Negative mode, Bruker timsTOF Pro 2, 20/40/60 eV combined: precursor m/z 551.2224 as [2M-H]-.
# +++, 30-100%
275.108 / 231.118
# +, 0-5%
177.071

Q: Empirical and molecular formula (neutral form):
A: C11H20N2O4S
Q: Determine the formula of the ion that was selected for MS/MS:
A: C22H39N4O8S2-
Q: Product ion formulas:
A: 177.071 C6H13N2O2S-
Q: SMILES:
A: O=S(=O)(N1CCCC(C)C1)N1CCC(C(=O)O)C1
